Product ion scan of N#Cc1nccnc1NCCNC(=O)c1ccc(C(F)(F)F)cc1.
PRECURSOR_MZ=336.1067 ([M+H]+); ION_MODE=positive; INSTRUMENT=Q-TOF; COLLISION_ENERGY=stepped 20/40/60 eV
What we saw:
Peak	M/Z	Relative
1	125.071	9
2	145.027	80
3	147.067	7
4	173.022	100
5	216.064	70
6	336.107	19
